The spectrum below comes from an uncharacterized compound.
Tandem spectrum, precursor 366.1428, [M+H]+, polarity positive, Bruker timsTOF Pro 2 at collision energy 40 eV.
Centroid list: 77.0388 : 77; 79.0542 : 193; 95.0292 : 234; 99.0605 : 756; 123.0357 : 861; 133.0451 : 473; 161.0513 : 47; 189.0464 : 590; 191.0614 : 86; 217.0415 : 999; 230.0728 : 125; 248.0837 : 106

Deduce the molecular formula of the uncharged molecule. C18H18F3N3O2. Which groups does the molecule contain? amide; benzene ring; aryl fluoride. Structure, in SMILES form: N(C)(C(=O)c1ccc(=O)n(-c2ccccc2F)n1)C1CCC(F)(F)CC1. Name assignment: N-(4,4-difluorocyclohexyl)-1-(2-fluorophenyl)-N-methyl-6-oxo-1,6-dihydropyridazine-3-carboxamide.
